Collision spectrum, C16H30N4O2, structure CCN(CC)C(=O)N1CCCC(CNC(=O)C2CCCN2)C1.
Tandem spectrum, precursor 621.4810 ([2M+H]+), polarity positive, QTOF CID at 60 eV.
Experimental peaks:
311.2432 230 C16H31N4O2+
238.1555 353 C12H20N3O2+
214.1910 116 C11H24N3O+
197.1287 55 C10H17N2O2+
194.1653 90 C11H20N3+
169.1336 126 C9H17N2O+
169.0974 114 C8H13N2O2+
141.1037 154 C7H13N2O+
125.1079 190 C7H13N2+
100.0756 411 C5H10NO+
72.0435 55 C3H6NO+
70.0650 999 C4H8N+
Ion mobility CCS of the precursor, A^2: 244.9
